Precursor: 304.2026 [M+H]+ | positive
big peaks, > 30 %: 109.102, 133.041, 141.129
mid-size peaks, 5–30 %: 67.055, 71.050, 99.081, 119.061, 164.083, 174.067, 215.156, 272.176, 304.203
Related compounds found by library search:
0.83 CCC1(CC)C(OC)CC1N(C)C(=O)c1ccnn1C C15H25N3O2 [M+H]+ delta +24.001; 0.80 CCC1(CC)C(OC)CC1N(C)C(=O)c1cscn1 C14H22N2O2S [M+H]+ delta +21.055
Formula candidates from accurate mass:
C14H26FN3O3 (-1.6 ppm), C17H25N3O2 (+2.1 ppm), C12H26ClN7 (+5.0 ppm); 10 CHNOPSFCl formulas within 10 ppm
Top-ranked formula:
C17H25N3O2
Enter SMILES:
CCC1(CC)C(OC)CC1N(C)C(=O)c1cc(C#N)cn1C
Instrument:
Bruker timsTOF Pro 2
Collision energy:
20 eV
Collision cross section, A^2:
176.9
